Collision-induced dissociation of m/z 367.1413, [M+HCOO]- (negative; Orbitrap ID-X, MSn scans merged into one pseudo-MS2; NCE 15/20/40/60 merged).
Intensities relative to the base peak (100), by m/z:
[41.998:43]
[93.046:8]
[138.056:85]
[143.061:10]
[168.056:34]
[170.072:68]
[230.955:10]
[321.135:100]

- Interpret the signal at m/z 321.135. C18H17N4O2-
- So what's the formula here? C18H18N4O2
- Structure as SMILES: Cc1cc(C(=O)N2CCc3[nH]cnc3C2c2cccnc2)oc1C
